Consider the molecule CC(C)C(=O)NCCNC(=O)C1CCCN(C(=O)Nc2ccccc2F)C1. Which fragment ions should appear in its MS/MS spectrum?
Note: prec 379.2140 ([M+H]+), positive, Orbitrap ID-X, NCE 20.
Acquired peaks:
strong (>30%): 268.166 114.091 180.113
medium (5-30%): 198.123 224.176 242.186 181.097 379.213
